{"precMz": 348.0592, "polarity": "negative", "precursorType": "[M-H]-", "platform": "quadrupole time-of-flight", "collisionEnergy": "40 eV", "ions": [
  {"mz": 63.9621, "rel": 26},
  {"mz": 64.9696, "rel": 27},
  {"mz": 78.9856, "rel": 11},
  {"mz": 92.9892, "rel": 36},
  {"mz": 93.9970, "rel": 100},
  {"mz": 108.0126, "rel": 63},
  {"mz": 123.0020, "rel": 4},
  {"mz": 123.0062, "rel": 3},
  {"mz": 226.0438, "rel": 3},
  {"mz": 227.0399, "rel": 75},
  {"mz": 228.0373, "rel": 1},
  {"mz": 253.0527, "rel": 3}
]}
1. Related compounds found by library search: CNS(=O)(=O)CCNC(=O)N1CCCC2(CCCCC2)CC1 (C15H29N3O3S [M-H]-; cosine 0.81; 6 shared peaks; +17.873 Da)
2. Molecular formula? C14H15N5O2S2
3. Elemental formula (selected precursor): C14H14N5O2S2-
4. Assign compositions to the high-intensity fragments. 227.0399 C11H7N4S-; 108.0126 C2H6NO2S-; 93.9970 CH4NO2S-; 92.9892 CH3NO2S-; 64.9696 HO2S-
5. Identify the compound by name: N-methyl-2-{[2-(pyridin-2-yl)thieno[2,3-d]pyrimidin-4-yl]amino}ethane-1-sulfonamide
6. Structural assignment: CNS(=O)(=O)CCNc1nc(-c2ccccn2)nc2sccc12
